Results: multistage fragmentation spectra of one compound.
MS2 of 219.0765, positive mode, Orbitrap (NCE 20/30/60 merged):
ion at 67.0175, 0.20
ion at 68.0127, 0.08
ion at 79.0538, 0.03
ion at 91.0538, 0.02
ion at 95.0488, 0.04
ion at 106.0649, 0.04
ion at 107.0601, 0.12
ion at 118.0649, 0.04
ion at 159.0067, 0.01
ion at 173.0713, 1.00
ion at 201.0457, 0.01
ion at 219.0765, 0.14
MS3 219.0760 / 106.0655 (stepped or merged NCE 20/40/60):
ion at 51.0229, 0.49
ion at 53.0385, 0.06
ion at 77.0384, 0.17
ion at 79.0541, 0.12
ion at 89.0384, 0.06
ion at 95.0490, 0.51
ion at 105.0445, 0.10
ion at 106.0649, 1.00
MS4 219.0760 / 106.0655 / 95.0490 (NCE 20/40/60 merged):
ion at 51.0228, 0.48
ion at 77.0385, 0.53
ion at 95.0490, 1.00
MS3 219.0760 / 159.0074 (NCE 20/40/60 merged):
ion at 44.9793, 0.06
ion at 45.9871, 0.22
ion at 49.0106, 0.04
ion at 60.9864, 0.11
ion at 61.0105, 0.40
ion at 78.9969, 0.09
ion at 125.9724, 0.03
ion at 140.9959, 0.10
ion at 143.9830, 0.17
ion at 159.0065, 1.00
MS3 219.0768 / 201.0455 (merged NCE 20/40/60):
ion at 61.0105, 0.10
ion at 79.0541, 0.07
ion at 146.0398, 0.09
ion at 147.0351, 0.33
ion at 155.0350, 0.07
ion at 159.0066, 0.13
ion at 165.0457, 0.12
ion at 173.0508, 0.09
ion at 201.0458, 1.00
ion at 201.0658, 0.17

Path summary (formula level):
C11H11N2O3+, minus C4H3NO3 gives C7H8N+
C11H11N2O3+, minus C2H8N2 gives C9H3O3+
Precursor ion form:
[M+H]+
Neutral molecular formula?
C11H10N2O3
In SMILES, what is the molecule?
O=C(O)CC1=NN(c2ccccc2)C(=O)C1
